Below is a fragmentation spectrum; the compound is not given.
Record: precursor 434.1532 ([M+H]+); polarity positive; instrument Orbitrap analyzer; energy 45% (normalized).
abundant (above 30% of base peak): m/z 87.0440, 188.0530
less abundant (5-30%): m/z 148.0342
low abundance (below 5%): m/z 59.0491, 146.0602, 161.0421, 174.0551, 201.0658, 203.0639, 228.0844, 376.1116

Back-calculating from [M+H]+, 434.1532 - 1.0073 yields a neutral mass of 433.1459 Da.
formula_candidates=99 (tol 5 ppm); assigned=C24H23N3O3S; error=-0.2 ppm; rdbe=15
Candidate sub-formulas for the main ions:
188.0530 C11H10NS+, loss of C13H14N2O3
87.0440 C4H7O2+, loss of C20H17N3OS
59.0491 C3H7O+, loss of C21H17N3O2S
Give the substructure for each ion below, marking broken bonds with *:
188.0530 *Cc1nc(-c2ccc(C)cc2)cs1
87.0440 *C1OCCCO1
Solution: PHT-7.3 (C24H23N3O3S), SMILES n1c(CC2OCCCO2)c2ccccc2c(=O)n1Cc1nc(-c2ccc(C)cc2)cs1.
